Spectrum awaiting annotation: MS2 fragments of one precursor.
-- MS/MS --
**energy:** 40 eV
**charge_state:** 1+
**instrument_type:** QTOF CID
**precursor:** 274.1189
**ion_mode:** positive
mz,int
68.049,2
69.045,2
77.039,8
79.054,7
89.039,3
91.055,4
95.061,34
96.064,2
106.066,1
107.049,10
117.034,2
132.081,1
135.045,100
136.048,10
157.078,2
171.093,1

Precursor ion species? [M+H]+. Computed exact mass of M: 273.1113. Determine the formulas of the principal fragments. 135.045 C8H7O2+, 107.049 C7H7O+, 95.061 C5H7N2+, 91.055 C7H7+, 79.054 C6H7+, 77.039 C6H5+. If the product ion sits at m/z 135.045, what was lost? C6H9N3O. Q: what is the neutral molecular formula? C14H15N3O3. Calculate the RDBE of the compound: 9. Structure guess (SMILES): CC(C(=O)NCc1cccc(C(=O)O)c1)n1cccn1. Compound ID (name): 3-{[2-(1H-pyrazol-1-yl)propanamido]methyl}benzoic acid.
